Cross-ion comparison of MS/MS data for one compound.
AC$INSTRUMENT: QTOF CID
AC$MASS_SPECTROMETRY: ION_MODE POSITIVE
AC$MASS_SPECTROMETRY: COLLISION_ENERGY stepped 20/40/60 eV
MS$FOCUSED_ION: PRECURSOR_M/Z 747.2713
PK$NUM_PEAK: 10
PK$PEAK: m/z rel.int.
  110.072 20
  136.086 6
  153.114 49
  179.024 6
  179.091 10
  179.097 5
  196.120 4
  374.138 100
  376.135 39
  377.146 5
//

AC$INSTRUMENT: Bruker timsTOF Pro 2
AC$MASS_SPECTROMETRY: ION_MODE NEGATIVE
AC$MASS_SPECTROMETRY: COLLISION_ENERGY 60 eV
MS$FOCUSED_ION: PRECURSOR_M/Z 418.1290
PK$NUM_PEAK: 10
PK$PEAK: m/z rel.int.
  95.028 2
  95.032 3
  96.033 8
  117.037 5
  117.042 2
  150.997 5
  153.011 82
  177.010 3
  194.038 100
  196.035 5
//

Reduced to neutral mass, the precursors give 373.1320 from 747.2713 as [2M+H]+, 373.1308 from 418.1290 as [M+HCOO]-.
Candidate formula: C18H20ClN5O2
Which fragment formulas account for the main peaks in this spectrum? from the [2M+H]+ precursor, 374.138 C18H21ClN5O2+, 179.091 C8H11N4O+, 153.114 C7H13N4+, 136.086 C7H10N3+, 110.072 C5H8N3+
What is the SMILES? c12cc(Cl)ccc1oc(C(C)NC(=O)NC(C)c1nnc3n1CCC3)c2
